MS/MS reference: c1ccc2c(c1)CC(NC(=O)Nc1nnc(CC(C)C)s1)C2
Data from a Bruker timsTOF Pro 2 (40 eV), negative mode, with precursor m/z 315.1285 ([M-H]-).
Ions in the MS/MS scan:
INTENSE, >30%: [72.987 156.060]
MODERATE, 5-30%: [95.062]
FAINT, <5%: [114.038 200.082]
Collision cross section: 187.4
